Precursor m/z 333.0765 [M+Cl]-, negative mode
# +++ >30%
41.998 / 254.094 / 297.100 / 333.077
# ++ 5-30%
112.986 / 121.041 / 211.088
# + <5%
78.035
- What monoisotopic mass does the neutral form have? 298.1066
- Possible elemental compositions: C15H14N4O3 (+1.7 ppm), C12H18ClF3N2O (+3.8 ppm), C13H19N2O4P (-3.8 ppm), C14H19ClN2O3 (-4.4 ppm), C10H15ClN8O (+4.6 ppm); 18 CHNOPSFCl formulas within 5 ppm
- Best-fit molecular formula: C15H14N4O3
- Precursor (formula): C15H14ClN4O3-
- Output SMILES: NC(=O)c1cccc(C(=O)NC(C(N)=O)c2ccccc2)n1
- Instrument: Orbitrap ID-X, MSn scans merged into one pseudo-MS2
- CE: NCE 15/20/40/60 merged
